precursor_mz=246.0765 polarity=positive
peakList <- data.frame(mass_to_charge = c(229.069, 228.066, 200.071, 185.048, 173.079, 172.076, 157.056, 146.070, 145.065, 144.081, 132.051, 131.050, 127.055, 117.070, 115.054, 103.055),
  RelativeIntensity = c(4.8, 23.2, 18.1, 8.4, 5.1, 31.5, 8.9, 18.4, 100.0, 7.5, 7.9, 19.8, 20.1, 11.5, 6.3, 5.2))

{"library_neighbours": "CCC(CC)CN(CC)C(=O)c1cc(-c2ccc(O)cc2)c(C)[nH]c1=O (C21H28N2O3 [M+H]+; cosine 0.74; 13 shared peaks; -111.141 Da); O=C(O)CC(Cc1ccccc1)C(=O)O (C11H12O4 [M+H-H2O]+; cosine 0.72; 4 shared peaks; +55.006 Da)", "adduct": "[M+H]+", "neutral_mass": "245.0688", "formula": "C13H11NO4", "precursor_ion": "C13H12NO4+", "fragments": "228.066 C13H10NO3+, 200.071 C12H10NO2+, 185.048 C11H7NO2+, 172.076 C11H10NO+, 144.081 C10H10N+", "smiles": "Cc1[nH]c(=O)c(C(=O)O)cc1-c1ccc(O)cc1", "instrument": "Bruker timsTOF Pro 2", "collision_energy": "40 eV", "ccs": "154.6"}
